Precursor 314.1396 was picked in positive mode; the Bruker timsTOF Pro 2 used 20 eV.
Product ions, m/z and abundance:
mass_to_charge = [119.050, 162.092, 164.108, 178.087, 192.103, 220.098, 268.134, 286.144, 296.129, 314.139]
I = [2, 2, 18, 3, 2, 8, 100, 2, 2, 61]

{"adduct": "[M+H]+", "neutral_mass": "313.1314", "precursor_ion": "C18H20NO4+", "fragments": "268.134 C17H18NO2+; 220.098 C12H14NO3+; 164.108 C10H14NO+", "neutral_losses": "CH2O2 (formic acid (or H2O + CO)) to 268.134", "formula": "C18H19NO4", "rdbe": "10", "groups": "carboxylic acid; tertiary amine; benzene ring", "smiles": "O=C(O)C1c2ccccc2OCCN1CCOc1ccccc1"}
